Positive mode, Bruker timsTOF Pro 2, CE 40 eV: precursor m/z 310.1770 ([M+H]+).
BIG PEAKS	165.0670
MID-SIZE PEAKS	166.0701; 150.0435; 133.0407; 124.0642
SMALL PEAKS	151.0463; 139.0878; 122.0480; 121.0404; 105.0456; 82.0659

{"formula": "C15H23N3O4", "smiles": "CCOC1CC(O)(CNC(=O)Nc2ccc(OC)nc2C)C1"}
